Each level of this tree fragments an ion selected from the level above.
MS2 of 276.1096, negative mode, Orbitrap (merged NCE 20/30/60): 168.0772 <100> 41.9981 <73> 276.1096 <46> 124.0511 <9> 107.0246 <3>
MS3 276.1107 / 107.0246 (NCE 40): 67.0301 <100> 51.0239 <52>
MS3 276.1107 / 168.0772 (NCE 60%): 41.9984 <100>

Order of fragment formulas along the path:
C12H14N5O3-, minus C7H11N3O2 gives C5H3N2O-
C12H14N5O3-, minus C5H4N2O gives C7H10N3O2-
Q: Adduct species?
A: [M-H]-
Q: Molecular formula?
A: C12H15N5O3
Q: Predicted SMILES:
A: O=C(Cc1ccn[nH]1)N1CCC(c2n[nH]c(=O)o2)CC1
